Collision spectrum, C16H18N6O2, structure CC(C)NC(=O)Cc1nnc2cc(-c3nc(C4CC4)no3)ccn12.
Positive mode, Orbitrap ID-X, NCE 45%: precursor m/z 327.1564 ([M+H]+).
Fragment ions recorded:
large, > 30 %:
121.0394, 218.1161 [C11H14N4O+], 268.0828 [C13H10N5O2+], 327.1562 [C16H19N6O2+]
medium, 5–30 %:
132.0554 [C7H6N3+], 133.0632 [C7H7N3+], 159.0426 [C8H5N3O+], 160.0504 [C8H6N3O+], 186.0297, 202.0847 [C10H10N4O+], 203.0561, 228.0516 [C10H6N5O2+], 240.0880 [C12H10N5O+], 241.0959, 242.1036 [C12H12N5O+], 267.0987 [C13H11N6O+], 285.1094 [C13H13N6O2+], 287.1251 [C13H15N6O2+]
small, ≤ 5 %:
191.0324
